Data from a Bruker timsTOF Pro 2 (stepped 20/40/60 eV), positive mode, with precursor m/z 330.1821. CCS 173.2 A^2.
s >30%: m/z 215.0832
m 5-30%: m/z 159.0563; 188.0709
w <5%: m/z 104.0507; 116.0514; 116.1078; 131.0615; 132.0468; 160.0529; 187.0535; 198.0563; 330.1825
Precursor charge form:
[M+H]+
Enter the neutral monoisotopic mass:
329.1739
Possible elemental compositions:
C18H23N3O3 (+2.7 ppm), C16H25F2N3S (+3.3 ppm), C18H26ClF2N (+8.0 ppm), C13H21F2N7O (-8.3 ppm); 35 CHNOPSFCl formulas within 10 ppm
Neutral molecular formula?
C18H23N3O3
Can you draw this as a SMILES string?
CC1CN(Cc2c[nH]nc2-c2ccc3c(c2)OCCO3)CCCO1
